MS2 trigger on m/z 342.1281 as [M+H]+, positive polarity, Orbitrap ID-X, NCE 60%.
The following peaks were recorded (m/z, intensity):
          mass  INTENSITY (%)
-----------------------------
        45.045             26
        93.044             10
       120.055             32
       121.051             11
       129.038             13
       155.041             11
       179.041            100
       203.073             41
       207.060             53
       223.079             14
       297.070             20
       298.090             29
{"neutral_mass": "341.1200", "formula": "C16H13F2N7", "smiles": "CCc1nn(-c2cc(Nc3c(F)cccc3F)ncn2)c(N)c1C#N"}
